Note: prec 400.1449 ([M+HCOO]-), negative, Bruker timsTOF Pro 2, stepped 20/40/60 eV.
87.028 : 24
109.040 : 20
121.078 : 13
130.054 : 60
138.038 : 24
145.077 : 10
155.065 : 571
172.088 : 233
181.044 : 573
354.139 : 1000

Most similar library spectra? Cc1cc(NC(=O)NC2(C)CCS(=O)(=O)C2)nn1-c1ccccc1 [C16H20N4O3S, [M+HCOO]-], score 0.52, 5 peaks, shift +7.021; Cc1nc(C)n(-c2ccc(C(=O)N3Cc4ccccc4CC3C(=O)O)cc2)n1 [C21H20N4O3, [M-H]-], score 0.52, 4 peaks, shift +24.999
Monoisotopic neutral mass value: 355.1467
Which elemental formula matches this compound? C18H21N5OS
Identify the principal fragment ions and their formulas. 354.139 C18H20N5OS-; 181.044 C8H9N2OS-; 155.065 C7H11N2S-
Determine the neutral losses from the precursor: CH2O2 (formic acid from the adduct) to 354.139
What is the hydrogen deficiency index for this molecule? 11
What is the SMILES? c1cccc(-n2ncc(NC(=O)NC(C)c3csc(CC)n3)c2C)c1
